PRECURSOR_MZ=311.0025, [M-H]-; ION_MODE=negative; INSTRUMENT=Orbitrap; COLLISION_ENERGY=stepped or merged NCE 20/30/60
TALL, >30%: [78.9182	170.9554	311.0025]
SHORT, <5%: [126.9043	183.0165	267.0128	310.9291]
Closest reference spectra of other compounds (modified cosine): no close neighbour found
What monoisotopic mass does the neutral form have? 312.0110
From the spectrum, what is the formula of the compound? C12H13BrN2O3
Peak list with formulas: 78.9182 Br-
Structure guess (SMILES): O=C(O)C1CCC(C(=O)Nc2ccc(Br)cn2)C1
